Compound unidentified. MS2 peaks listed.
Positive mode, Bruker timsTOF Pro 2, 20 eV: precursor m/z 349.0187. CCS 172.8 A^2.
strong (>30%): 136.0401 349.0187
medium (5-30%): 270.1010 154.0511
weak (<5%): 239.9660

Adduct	[M+H]+
Neutral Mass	348.0110
Precursor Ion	C15H14BrN2O3+
Fragments	270.1010 C15H14N2O3+; 136.0401 C7H6NO2+
Neutral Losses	Br (a bromine radical) to 270.1010
Formula	C15H13BrN2O3
Rdbe	10
Groups	amide, benzene ring, aryl bromide
Smiles	O=C(c1coc(C2CC2)n1)N1CCOc2c(Br)cccc21
